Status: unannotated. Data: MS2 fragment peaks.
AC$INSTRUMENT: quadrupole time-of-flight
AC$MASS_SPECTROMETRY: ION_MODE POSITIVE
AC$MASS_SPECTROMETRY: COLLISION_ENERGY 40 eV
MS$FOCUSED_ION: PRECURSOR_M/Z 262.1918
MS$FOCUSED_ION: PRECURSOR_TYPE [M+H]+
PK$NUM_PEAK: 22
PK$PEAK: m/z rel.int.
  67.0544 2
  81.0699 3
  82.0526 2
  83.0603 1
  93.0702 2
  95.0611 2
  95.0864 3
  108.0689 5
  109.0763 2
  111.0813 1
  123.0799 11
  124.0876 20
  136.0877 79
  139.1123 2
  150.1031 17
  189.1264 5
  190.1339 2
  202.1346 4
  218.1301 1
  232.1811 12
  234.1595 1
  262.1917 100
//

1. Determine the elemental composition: C15H23N3O
2. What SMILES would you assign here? Cc1cc(N2CCC3(CCOCC3)C2C)nc(C)n1
